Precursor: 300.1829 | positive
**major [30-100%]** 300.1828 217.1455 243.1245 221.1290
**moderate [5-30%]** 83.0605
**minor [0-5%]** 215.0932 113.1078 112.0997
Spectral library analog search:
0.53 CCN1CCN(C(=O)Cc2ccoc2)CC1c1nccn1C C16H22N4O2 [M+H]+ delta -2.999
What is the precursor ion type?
[M+H]+
Which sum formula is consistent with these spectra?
C16H21N5O
SMILES:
O=C(NC1CC1)N1CCCN(c2nc3ccccc3[nH]2)CC1
Assigned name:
4-(1H-1,3-benzodiazol-2-yl)-N-cyclopropyl-1,4-diazepane-1-carboxamide
Instrument:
Bruker timsTOF Pro 2
CE:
20 eV
CCS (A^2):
166.0
